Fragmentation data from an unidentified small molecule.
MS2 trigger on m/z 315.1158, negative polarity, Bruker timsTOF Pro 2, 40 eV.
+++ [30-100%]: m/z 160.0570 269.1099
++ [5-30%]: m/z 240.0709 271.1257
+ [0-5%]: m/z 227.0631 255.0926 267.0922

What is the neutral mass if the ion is [M-H]-? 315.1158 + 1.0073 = 316.1231 Da.
Only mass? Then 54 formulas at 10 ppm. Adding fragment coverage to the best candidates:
C8H19F2N6O3P +2.0 ppm, 100%
C17H17FN2O3 +2.4 ppm, 100%
C10H25N2O5PS +2.8 ppm, 100%
C10H14F2N8O2 +7.3 ppm, 100%
In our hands C17H17FN2O3 and C10H14F2N8O2 covered the product ions equally; we went with C17H17FN2O3 (+2.4 ppm, RDBE 10).
Explained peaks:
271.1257 C16H16FN2O-, loss of carbon dioxide (CO2)
269.1099 C16H14FN2O-, loss of formic acid (or H2O + CO) (CH2O2)
240.0709 C14H9FN2O-, loss of C3H7O2
227.0631 C13H8FN2O-, loss of C4H8O2
160.0570 C10H7FN-, loss of C7H9NO3
Candidate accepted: Cc1nc2cc(F)ccc2cc1C(=O)N1CCCCC1C(=O)O, C17H17FN2O3.
